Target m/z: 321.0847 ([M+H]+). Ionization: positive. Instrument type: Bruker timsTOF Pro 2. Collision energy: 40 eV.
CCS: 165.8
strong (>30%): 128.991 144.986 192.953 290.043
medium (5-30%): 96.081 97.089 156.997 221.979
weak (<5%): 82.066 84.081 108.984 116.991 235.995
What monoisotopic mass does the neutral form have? 320.0762. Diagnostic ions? 84.081 = tetrahydropyridinium (piperidine type). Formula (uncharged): C13H18ClFN2O2S. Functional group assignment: secondary amine; sulfonamide; benzene ring; piperidine; aryl fluoride; aryl chloride. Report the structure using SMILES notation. CNCC1CCN(S(=O)(=O)c2ccc(F)cc2Cl)CC1.
